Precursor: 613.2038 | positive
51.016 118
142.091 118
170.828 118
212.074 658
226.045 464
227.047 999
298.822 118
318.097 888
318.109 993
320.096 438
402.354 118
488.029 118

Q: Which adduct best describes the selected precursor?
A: [2M+Na]+
Q: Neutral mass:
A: 295.1069
Q: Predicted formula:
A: C15H13N5O2
Q: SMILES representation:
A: O=C(Nc1nnc[nH]1)c1cccc(OCc2cccnc2)c1
Q: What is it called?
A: 3-[(pyridin-3-yl)methoxy]-N-(4H-1,2,4-triazol-3-yl)benzamide
Q: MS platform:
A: Bruker timsTOF Pro 2
Q: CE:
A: 60 eV
Q: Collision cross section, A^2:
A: 243.3
